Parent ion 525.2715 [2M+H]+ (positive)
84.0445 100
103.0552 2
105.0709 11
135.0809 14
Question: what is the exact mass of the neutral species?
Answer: 262.1317
Question: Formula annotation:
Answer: C14H18N2O3
Question: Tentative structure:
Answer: Cc1cccc(C)c1OCC(=O)NC1CNC(=O)C1
Question: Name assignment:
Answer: 2-(2,6-dimethylphenoxy)-N-(5-oxopyrrolidin-3-yl)acetamide
Question: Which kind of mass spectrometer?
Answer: Bruker timsTOF Pro 2
Question: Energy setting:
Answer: 60 eV
Question: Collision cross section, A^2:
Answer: 234.5
